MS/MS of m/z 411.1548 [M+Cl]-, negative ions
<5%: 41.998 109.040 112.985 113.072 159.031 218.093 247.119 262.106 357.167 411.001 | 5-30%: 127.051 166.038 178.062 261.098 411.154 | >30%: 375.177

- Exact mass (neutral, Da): 376.1859
- Which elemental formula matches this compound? C17H24N6O4
- Exercise: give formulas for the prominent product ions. 375.177 C17H23N6O4-, 261.098 C12H13N4O3-, 178.062 C8H8N3O2-, 127.051 C5H7N2O2-, 41.998 CNO-
- Assigned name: L-Prolinamide,5-oxo-L-prolyl-3-methyl-L-histidyl-
- 2D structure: n1cc(CC(NC(=O)C2CCC(=O)N2)C(=O)N2CCCC2C(N)=O)n(C)c1
- MS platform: Orbitrap ID-X, MSn scans merged into one pseudo-MS2
- Energy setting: NCE 15/20/40/60 merged
